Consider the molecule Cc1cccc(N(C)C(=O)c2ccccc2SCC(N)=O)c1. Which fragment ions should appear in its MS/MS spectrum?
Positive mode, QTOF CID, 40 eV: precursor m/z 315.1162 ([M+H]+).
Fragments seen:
Ion m/z:
109.0109 120.0808 122.0971 134.0968 137.0061 151.0218 152.0169 154.0139 166.0324 201.0369 256.0792
I(rel):
0.07 0.06 0.04 0.26 0.44 0.03 1.00 0.06 0.04 0.03 0.05
Collision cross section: 168.0
